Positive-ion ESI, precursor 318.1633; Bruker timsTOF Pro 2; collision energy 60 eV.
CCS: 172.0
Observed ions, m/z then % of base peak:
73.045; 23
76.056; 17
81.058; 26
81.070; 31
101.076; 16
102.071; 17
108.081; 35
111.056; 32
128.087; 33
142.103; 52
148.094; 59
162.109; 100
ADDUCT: [M+H]+
NEUTRAL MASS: 317.1551
PRECURSOR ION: C14H22F2N3O3+
FRAGMENTS: 162.109 C8H14F2N+; 148.094 C7H12F2N+; 142.103 C8H13FN+
FORMULA: C14H21F2N3O3
RDBE: 5
GROUPS: amide; piperidine
SMILES: CCc1noc(COCC(=O)N2CC(C)C(F)(F)C(C)C2)n1
